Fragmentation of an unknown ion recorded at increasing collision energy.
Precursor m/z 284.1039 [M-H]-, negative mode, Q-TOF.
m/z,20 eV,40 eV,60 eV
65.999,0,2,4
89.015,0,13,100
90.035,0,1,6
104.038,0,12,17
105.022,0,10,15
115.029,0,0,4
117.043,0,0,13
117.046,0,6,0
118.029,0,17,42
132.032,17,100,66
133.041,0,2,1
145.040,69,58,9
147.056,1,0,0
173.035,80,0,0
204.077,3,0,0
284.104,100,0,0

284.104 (C15H14N3O3-) is most intense at low collision energy but is overtaken by 89.015 (C5HN2-) at high collision energy.
Determine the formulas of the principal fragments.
173.035 C9H5N2O2-; 145.040 C8H5N2O-; 132.032 C7H4N2O-; 118.029 C7H4NO-; 105.022 C6H3NO-; 104.038 C6H4N2-; 89.015 C5HN2-
Molecular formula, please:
C15H15N3O3
Elucidated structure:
Cc1ccn(CC(=O)N(C)Cc2ccco2)c(=O)c1C#N
